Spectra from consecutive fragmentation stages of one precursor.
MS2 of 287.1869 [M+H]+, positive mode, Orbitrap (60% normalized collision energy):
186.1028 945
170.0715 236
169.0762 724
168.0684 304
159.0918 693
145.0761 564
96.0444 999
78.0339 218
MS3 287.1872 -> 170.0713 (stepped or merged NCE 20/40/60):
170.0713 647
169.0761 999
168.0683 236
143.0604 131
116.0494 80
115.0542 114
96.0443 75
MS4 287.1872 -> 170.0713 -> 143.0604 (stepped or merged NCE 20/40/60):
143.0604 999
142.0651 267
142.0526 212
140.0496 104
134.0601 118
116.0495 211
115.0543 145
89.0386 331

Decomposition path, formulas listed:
C16H23N4O+ -(C6H15NO)-> C10H8N3+ -(CHN)-> C9H7N2+
- Proposed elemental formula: C16H22N4O
- Any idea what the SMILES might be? Cc1c(CNCC2CCCO2)c(C)nn1-c1ccccn1
